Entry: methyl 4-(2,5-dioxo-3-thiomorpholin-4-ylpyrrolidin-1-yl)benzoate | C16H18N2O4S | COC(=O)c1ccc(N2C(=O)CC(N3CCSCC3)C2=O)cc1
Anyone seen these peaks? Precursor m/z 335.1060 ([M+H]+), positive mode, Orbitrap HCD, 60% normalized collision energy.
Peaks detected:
102.0371 : 100 [C4H8NS+]; 142.0321 : 66 [C6H8NOS+]; 130.0684 : 61 [C6H12NS+]; 72.0442 : 59 [C3H6NO+]; 114.0371 : 48 [C5H8NS+]; 87.0261 : 47 [C4H7S+]; 162.0549 : 46 [C9H8NO2+]; 74.0057 : 45 [C2H4NS+]
